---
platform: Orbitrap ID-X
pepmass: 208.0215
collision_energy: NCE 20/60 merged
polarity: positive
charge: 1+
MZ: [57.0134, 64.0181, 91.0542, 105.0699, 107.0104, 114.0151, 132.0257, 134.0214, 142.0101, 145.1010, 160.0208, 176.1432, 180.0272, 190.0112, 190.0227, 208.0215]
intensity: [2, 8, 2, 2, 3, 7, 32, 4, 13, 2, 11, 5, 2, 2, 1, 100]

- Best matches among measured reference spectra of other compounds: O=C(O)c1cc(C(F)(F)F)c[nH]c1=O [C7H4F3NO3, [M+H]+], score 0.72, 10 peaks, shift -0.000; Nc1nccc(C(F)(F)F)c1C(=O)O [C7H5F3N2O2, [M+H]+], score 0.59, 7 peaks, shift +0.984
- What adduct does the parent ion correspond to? [M+H]+
- Mass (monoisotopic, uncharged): 207.0143
- Based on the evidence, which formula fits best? C7H4F3NO3
- Formula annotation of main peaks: 160.0208 C6H4F2NO2+, 142.0101 C6H2F2NO+, 134.0214 C5H3F3N+, 114.0151 C5H2F2N+, 64.0181 C4H2N+
- 2D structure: O=C(O)c1ccc(C(F)(F)F)[nH]c1=O
